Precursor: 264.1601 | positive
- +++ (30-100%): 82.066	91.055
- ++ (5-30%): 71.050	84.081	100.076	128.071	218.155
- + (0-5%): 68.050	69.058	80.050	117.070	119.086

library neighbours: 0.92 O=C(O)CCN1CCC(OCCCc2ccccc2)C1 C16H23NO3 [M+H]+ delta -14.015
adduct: [M+H]+
formula: C15H21NO3
diagnostic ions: 91.055 = benzyl/tropylium
groups: carboxylic acid; tertiary amine; benzene ring; pyrrolidine
smiles: O=C(O)CN1CCC(OCCCc2ccccc2)C1
instrument: Bruker timsTOF Pro 2
collision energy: 40 eV
